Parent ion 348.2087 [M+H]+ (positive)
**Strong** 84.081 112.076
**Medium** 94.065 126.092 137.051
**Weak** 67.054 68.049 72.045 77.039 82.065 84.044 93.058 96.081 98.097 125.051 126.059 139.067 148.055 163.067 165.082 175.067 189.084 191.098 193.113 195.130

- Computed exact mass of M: 347.2009
- MolecularFormula: C19H26FN3O2
- Label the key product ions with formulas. 137.051 C7H6FN2+, 126.092 C7H12NO+, 112.076 C6H10NO+, 94.065 C6H8N+, 84.081 C5H10N+
- Ring/double-bond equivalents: 8
- Propose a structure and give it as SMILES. CC(=O)N1CCC(C(=O)Nc2cc(F)ccc2N2CCCCC2)CC1
- Instrument: Bruker timsTOF Pro 2
- Energy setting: 60 eV
- Collision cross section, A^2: 177.5
